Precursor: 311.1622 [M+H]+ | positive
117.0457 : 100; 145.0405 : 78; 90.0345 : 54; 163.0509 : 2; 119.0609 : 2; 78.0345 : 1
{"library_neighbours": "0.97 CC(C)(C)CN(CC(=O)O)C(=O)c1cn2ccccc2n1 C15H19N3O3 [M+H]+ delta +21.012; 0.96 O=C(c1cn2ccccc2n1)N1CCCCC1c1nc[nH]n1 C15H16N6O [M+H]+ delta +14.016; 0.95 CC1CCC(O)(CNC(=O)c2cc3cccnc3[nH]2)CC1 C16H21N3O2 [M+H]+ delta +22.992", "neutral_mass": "310.1542", "candidate_formulas": "C15H31ClS2 (-2.1 ppm), C15H22F4O2 (-2.2 ppm), C16H18N6O (+2.3 ppm); 33 CHNOPSFCl formulas within 10 ppm", "formula": "C16H18N6O", "fragments": "145.0405 C8H5N2O+; 117.0457 C7H5N2+", "groups": "amide, pyridine, imidazole", "smiles": "CC(C)c1nnc2n1CCN(C(=O)c1cn3ccccc3n1)C2", "instrument": "Bruker timsTOF Pro 2", "collision_energy": "60 eV", "ccs": "177.2"}
